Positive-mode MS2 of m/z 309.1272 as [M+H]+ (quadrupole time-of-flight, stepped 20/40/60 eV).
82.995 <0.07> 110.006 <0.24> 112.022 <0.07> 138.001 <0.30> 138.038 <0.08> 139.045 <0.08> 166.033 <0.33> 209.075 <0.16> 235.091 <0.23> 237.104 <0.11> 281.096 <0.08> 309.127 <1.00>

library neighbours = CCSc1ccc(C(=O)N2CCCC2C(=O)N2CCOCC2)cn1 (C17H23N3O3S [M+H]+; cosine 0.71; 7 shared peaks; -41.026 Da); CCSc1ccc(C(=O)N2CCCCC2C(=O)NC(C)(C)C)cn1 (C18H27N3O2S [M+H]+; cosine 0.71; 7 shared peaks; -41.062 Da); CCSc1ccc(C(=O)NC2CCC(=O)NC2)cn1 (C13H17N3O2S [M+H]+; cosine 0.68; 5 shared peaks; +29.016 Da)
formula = C15H20N2O3S
smiles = CCOC(=O)C1CCCN1C(=O)c1ccnc(SCC)c1
